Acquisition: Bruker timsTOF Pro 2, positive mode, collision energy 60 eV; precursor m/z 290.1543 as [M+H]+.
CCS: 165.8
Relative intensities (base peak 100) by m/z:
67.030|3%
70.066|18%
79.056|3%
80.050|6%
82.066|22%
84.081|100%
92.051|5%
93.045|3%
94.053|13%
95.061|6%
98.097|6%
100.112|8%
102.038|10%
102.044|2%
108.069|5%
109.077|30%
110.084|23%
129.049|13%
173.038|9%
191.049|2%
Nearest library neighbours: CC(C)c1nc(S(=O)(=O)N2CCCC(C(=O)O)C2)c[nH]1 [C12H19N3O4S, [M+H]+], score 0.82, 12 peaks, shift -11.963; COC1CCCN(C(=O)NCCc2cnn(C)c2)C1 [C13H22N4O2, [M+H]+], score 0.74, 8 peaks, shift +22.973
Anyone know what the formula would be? C12H23N3O3S
In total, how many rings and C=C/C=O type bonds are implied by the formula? 3
Propose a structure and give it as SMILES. CCC(O)(CC)CNS(=O)(=O)c1c[nH]c(C(C)C)n1
